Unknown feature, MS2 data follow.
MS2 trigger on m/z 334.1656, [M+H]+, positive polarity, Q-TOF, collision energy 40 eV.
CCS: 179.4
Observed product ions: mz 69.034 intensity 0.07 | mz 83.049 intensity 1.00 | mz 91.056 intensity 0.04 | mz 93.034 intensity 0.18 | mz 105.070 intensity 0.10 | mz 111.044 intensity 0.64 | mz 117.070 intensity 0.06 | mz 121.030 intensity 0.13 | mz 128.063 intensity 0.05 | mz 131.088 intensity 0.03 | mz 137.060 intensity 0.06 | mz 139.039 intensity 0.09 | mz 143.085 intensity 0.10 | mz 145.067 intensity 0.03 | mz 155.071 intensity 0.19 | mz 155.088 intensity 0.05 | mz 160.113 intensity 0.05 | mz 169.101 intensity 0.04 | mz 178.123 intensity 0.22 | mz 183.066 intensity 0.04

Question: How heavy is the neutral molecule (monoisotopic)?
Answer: 333.1576
Question: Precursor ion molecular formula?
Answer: C18H24NO5+
Question: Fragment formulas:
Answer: 178.123 C11H16NO+, 155.071 C8H11O3+, 111.044 C6H7O2+, 93.034 C6H5O+, 83.049 C5H7O+
Question: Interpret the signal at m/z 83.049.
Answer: C5H7O+
Question: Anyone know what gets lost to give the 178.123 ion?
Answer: C7H8O4
Question: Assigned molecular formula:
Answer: C18H23NO5
Question: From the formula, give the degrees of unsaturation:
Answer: 8
Question: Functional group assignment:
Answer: amide, alcohol, benzene ring, morpholine
Question: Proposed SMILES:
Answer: Cc1ccccc1C1CN(C(=O)C2=CC(O)C(O)C(O)C2)CCO1
